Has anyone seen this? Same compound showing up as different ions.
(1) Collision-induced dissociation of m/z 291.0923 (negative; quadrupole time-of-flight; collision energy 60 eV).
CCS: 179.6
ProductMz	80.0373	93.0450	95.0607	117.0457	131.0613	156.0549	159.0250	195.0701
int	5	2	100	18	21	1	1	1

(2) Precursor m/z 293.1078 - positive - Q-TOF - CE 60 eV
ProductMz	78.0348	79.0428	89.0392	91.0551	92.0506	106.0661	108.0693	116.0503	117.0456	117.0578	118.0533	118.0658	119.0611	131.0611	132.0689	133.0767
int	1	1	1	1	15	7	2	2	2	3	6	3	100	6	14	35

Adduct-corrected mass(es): 292.0996 from 291.0923 as [M-H]-; 292.1005 from 293.1078 as [M+H]+.
Question: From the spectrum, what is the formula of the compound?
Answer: C13H16N4O2S
Question: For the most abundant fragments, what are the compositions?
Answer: from the [M-H]- precursor, 131.0613 C8H7N2-, 117.0457 C7H5N2-, 95.0607 C5H7N2-, 80.0373 C4H4N2-
Question: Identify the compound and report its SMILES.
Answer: CCn1cc(S(=O)(=O)Nc2cccnc2C2CC2)cn1
Question: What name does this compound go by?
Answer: N-(2-cyclopropylpyridin-3-yl)-1-ethyl-1H-pyrazole-4-sulfonamide
